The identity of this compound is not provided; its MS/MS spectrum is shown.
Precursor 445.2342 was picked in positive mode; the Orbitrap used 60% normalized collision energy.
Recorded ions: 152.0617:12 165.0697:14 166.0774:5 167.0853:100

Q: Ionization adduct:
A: [M+H]+
Q: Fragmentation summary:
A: 167.0853 C13H11+, 166.0774 C13H10+, 165.0697 C13H9+
Q: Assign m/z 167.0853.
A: C13H11+
Q: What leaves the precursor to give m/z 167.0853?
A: C12H18N6O2
Q: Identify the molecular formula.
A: C25H28N6O2
Q: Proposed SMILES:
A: c1ccccc1C(c1ccccc1)N1CCN(Cc2nc3c([nH]2)c(=O)n(C)c(=O)n3C)CC1
